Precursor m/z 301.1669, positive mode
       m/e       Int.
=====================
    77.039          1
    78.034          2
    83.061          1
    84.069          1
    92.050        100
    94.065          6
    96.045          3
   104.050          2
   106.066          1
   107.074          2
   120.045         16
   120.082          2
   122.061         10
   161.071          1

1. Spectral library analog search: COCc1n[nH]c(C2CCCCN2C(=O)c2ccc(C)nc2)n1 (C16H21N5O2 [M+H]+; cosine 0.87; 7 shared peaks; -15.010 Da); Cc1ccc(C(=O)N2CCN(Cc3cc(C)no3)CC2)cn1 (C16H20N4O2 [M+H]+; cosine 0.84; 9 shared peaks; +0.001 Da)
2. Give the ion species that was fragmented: [M+H]+
3. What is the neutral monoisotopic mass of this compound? 300.1586
4. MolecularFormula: C16H20N4O2
5. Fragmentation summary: 122.061 C7H8NO+, 120.045 C7H6NO+, 94.065 C6H8N+, 92.050 C6H6N+
6. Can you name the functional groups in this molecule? amide, tertiary amine, pyridine, piperazine
7. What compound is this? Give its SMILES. N1(Cc2cc(C)no2)CCN(C(=O)c2cccnc2C)CC1
8. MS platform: Bruker timsTOF Pro 2
9. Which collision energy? 60 eV
10. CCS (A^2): 174.4
